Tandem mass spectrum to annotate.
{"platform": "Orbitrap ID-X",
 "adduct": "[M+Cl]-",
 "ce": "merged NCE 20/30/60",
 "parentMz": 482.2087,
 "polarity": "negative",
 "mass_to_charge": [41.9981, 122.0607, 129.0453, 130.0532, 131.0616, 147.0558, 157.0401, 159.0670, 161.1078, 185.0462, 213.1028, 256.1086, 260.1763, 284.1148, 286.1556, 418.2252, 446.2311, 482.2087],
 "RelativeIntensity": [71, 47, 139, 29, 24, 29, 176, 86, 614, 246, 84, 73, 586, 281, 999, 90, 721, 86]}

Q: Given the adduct [M+Cl]-, what is the neutral mass? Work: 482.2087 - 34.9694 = 447.2393 Da.
For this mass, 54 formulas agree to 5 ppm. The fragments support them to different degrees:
C21H30FN7O3 -0.3 ppm, 100%
C22H34N5O3P -1.4 ppm, 100%
C24H29N7O2 +2.3 ppm, 100%
Tie-break: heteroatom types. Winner C24H29N7O2 (+2.3 ppm, RDBE 14); runner-up C21H30FN7O3 needs more element kinds.
Formulas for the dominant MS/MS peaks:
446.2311 C24H28N7O2-, loss of hydrogen chloride (ClH)
284.1148 C14H14N5O2-, loss of C10H15ClN2
260.1763 C15H22N3O-, loss of C9H7ClN4O
185.0462 C9H5N4O-, loss of C15H24ClN3O
161.1078 C10H13N2-, loss of C14H16ClN5O2
159.0670 C8H7N4-, loss of C16H22ClN3O2
129.0453 C8H5N2-, loss of C16H24ClN5O2
Pretty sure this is CCCC(NC(=O)Cc1ccc(-n2cnnn2)cc1)C(=O)Nc1cccc(N2CCCC2)c1 - formula checks out as C24H29N7O2.
Caveat: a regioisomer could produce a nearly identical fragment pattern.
